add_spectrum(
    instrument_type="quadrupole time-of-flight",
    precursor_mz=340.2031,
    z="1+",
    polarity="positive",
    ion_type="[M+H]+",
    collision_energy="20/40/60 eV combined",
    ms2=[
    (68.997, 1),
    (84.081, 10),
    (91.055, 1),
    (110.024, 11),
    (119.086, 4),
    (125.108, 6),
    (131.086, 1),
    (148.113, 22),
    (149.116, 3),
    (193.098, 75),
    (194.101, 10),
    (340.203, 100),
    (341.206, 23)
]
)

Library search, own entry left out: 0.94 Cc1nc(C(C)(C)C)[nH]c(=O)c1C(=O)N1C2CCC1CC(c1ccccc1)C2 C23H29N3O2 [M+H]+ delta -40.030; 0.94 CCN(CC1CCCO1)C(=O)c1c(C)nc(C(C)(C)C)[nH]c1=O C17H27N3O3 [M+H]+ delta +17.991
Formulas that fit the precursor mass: C17H26FN3O3 (0.0 ppm), C20H25N3O2 (+3.4 ppm), C15H23F2N7 (-7.3 ppm); 28 CHNOPSFCl formulas within 10 ppm
What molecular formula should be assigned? C20H25N3O2
Formula, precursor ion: C20H26N3O2+
How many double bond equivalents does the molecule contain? 10
In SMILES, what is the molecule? Cc1nc(C(C)(C)C)[nH]c(=O)c1C(=O)N1CCc2ccccc2CC1
Record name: 2-tert-butyl-6-methyl-5-(2,3,4,5-tetrahydro-1H-3-benzazepine-3-carbonyl)-3,4-dihydropyrimidin-4-one
